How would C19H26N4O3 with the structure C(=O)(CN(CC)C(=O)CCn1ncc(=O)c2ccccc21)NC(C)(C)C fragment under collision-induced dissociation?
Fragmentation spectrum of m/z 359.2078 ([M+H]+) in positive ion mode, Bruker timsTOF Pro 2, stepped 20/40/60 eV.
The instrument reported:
Strong (above 30% of base peak) | 132.045 140.071 159.056 201.067
Medium (5-30%) | 112.076 147.056 157.098 159.150 213.160 286.119 303.146 359.209
Ion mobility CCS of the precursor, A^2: 180.3
